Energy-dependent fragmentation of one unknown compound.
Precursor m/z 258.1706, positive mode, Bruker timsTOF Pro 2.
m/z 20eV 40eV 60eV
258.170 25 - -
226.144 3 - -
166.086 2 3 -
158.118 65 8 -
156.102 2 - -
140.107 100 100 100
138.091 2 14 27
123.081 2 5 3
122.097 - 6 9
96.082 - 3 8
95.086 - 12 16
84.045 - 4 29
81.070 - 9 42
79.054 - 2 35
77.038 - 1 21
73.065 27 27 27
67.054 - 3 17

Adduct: [M+H]+
Fragments: 158.118 C8H16NO2+, 140.107 C8H14NO+, 138.091 C8H12NO+, 95.086 C7H11+, 84.045 C4H6NO+, 81.070 C6H9+, 79.054 C6H7+, 77.038 C6H5+
Formula: C13H23NO4
Smiles: CCC(OC)C(=O)N1CCCCC1CCC(=O)O
